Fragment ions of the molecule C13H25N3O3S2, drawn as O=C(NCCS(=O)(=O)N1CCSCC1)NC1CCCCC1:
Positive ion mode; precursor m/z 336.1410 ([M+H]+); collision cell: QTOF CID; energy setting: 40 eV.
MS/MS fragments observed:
**dominant [above 30% of base peak]** 104.053, 108.012, 151.018
**intermediate [5-30%]** 76.021, 83.086, 87.055, 182.031, 211.058, 233.096
**minor [below 5%]** 103.045, 106.050, 110.008
